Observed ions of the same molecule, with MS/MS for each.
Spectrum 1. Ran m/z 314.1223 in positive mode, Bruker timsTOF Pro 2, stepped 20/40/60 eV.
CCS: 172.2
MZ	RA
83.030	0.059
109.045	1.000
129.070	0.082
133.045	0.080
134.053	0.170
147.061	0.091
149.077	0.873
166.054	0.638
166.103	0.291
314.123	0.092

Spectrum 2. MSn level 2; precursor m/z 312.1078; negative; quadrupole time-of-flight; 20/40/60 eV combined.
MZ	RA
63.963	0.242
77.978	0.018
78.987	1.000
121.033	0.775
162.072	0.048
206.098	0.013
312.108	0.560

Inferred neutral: 313.1150 from 314.1223 as [M+H]+, 313.1151 from 312.1078 as [M-H]-
Give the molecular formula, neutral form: C15H20FNO3S. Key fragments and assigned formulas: from the [M+H]+ precursor, 166.103 C10H13FN+; 166.054 C5H12NO3S+; 149.077 C10H10F+; 134.053 C9H7F+; 109.045 C7H6F+. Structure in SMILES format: CCCS(=O)(=O)CC(=O)NCC1(c2cccc(F)c2)CC1. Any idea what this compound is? N-{[1-(3-fluorophenyl)cyclopropyl]methyl}-2-(propane-1-sulfonyl)acetamide.
